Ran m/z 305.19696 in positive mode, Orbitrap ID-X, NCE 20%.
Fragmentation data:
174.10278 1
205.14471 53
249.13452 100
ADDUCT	[M+H]+
PRECURSOR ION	C16H25N4O2+
FORMULA	C16H24N4O2
RDBE	7
SMILES	CN(C(=O)OC(C)(C)C)C1CN(c2cc3c(nn2)CCC3)C1
